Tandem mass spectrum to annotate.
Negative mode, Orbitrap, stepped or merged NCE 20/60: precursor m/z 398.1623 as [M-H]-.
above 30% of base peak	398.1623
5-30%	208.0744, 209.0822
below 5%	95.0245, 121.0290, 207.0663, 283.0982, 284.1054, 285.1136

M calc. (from [M-H]-): 398.1623 + 1.0073 = 399.1696 Da
Tolerance 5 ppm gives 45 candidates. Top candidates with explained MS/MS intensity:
C23H21N5O2 +0.1 ppm, 100%
C19H26FNO7 +0.6 ppm, 93%
C16H26F4N3O2P -0.8 ppm, 92%
C15H31ClN3O5P +1.5 ppm, 87%
C20H30FNO2S2 -1.6 ppm, 86%
Fragment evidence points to C23H21N5O2; deviation +0.1 ppm, 16 rings plus double bonds.
Interpreting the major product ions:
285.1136 C18H13N4-, loss of C5H7NO2
209.0822 C12H9N4-, loss of C11H11NO2
208.0744 C12H8N4-, loss of C11H12NO2
207.0663 C12H7N4-, loss of C11H13NO2
Identification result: N-[3-(MORPHOLINE-4-CARBONYL)PHENYL]-2-PHENYLIMIDAZO[1,2-A]PYRAZIN-3-AMINE (C23H21N5O2) with SMILES O=C(c1cccc(Nc2c(-c3ccccc3)nc3cnccn23)c1)N1CCOCC1.
